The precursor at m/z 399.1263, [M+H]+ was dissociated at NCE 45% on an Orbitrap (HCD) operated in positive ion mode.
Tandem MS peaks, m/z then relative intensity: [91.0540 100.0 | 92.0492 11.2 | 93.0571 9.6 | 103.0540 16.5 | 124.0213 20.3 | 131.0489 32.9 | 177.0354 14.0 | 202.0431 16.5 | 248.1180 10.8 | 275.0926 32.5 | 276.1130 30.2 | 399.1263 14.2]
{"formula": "C23H18N4OS", "smiles": "O=C1C(Cc2ccccc2)N=C2c3ccccc3N=C(SCc3ccncc3)N12"}
